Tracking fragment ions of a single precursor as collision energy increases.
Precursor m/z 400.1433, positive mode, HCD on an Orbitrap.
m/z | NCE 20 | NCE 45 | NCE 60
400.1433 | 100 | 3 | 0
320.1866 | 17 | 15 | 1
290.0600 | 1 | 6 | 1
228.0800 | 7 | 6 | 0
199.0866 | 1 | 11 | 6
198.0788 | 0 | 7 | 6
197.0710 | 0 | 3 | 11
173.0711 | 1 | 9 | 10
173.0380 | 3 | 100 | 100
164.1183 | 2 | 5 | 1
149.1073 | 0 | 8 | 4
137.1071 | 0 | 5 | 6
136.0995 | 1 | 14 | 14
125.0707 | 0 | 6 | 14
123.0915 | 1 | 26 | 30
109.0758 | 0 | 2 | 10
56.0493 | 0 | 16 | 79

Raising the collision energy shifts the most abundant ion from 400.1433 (C19H22N5O3S+) to 173.0380 (C6H9N2O2S+).
Adduct	[M+H]+
Formula	C19H21N5O3S
Smiles	Cc1nn(C)c(C)c1S(=O)(=O)N1CC(n2nc(-c3ccccc3)ccc2=O)C1
